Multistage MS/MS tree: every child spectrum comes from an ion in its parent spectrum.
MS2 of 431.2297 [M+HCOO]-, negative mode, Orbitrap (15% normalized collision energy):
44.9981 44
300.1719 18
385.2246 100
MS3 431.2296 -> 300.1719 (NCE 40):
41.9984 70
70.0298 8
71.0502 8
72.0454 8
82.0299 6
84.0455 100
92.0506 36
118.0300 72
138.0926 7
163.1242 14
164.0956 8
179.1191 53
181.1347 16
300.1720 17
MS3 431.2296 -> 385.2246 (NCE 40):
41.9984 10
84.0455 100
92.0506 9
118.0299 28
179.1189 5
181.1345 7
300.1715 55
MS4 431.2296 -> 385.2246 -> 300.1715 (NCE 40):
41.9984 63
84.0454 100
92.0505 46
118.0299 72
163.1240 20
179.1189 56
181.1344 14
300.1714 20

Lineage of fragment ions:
C22H31N4O5- -(C5H9NO3)-> C17H22N3O2-
C22H31N4O5- -(CH2O2)-> C21H29N4O3- -(C4H7NO)-> C17H22N3O2-
Best-fit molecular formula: C21H30N4O3
Structure, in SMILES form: CN(CC1CCN(C(=O)Nc2ccccc2)CC1)C(=O)CCN1CCCC1=O
